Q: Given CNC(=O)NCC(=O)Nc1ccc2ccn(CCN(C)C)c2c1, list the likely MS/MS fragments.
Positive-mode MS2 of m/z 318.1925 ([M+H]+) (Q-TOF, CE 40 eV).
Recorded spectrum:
mz:72.081 int:100 C4H10N+
mz:84.055 int:8 C3H6N3+
mz:92.050 int:40
mz:120.045 int:9
mz:147.080 int:11
mz:159.092 int:33 C10H11N2+
mz:162.104 int:59 C9H12N3+
mz:204.150 int:15 C12H18N3+
Ion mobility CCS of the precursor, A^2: 173.7
